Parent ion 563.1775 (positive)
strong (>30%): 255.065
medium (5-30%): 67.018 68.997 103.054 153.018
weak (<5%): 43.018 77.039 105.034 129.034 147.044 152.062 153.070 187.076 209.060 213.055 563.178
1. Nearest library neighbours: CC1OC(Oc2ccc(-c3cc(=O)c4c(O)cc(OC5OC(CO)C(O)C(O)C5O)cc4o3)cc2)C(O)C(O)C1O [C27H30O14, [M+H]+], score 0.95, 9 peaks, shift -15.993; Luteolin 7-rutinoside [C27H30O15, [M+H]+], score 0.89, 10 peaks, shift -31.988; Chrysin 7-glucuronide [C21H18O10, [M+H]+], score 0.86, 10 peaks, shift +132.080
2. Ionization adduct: [M+H]+
3. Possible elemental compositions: C20H28ClFN8O8 (-0.1 ppm), C20H30N6O11S (+1.6 ppm), C27H30O13 (+2.8 ppm), C27H29F3N4O2S2 (+3.2 ppm), C30H20F2N8O2 (+4.4 ppm); 341 CHNOPSFCl formulas within 5 ppm
4. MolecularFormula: C27H30O13
5. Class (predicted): Flavonoid glycosides
6. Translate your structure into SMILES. CC1OC(OC2C(Oc3cc(O)c4c(=O)cc(-c5ccccc5)oc4c3)OC(CO)C(O)C2O)C(O)C(O)C1O
7. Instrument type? Orbitrap ID-X, MSn scans merged into one pseudo-MS2
8. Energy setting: merged NCE 15/20/40/60
